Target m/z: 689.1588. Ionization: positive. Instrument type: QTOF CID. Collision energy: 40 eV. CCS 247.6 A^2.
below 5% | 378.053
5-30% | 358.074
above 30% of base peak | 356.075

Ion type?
[2M+Na]+
Composition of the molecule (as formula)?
C14H17F2NO4S
